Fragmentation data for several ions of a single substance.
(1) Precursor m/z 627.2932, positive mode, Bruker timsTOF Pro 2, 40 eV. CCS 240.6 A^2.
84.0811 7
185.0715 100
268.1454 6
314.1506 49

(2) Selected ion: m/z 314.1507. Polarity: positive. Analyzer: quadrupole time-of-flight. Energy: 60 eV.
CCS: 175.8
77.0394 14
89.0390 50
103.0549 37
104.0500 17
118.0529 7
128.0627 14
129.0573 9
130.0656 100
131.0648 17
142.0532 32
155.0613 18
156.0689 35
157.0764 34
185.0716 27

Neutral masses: 313.1430 from 627.2932 as [2M+H]+, 313.1434 from 314.1507 as [M+H]+.
1. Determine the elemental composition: C17H19N3O3
2. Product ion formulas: from the [M+H]+ precursor, 157.0764 C10H9N2+, 156.0689 C10H8N2+, 130.0656 C9H8N+, 103.0549 C8H7+, 89.0390 C7H5+
3. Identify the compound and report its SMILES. Cc1cc(C(=O)N2CCCC2(C)C(=O)O)ccc1-n1cccn1
